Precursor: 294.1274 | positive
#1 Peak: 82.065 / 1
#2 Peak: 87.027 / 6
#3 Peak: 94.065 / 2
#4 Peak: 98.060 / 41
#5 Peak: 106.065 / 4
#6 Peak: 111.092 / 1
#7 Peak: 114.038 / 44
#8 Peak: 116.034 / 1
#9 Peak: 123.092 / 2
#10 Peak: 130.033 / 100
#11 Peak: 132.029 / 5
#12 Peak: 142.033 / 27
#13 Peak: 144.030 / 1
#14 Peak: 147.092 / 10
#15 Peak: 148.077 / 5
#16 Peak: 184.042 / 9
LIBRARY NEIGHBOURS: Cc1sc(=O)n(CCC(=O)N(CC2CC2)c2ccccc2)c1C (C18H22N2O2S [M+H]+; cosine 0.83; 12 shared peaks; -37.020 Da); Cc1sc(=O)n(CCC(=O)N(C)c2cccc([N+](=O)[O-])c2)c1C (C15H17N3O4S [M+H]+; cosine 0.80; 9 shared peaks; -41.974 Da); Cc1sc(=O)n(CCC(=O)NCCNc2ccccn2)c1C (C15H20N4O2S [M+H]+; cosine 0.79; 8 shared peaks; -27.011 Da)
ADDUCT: [M+H]+
NEUTRAL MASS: 293.1198
FORMULA: C14H19N3O2S
PRECURSOR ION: C14H20N3O2S+
FRAGMENTS: 147.092 C9H11N2+; 142.033 C6H8NOS+; 130.033 C5H8NOS+; 114.038 C5H8NS+; 98.060 C5H8NO+
RDBE: 7
GROUPS: amide, thiazole
SMILES: Cc1sc(=O)n(CCC(=O)NCCn2cccc2)c1C
INSTRUMENT: Bruker timsTOF Pro 2
COLLISION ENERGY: 40 eV
CCS: 163.9
